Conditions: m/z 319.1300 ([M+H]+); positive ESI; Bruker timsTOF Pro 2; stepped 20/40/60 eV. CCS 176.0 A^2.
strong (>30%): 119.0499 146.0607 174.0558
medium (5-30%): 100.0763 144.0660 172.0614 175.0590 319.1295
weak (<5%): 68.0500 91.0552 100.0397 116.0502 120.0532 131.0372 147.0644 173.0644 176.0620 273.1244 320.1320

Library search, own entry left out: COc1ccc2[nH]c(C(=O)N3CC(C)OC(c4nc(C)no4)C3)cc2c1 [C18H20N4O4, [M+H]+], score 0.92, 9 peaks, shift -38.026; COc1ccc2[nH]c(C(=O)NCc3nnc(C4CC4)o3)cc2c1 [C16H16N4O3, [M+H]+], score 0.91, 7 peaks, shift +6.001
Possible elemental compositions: C9H16ClFN10 (-1.5 ppm), C16H18N2O5 (+3.6 ppm), C11H24F2N2O2S2 (-6.3 ppm); 56 CHNOPSFCl formulas within 10 ppm
Assigned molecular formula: C16H18N2O5
Inferred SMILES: COc1ccc2[nH]c(C(=O)N3CCC(OC)(C(=O)O)C3)cc2c1
Name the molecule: 3-methoxy-1-(5-methoxy-1H-indole-2-carbonyl)pyrrolidine-3-carboxylic acid
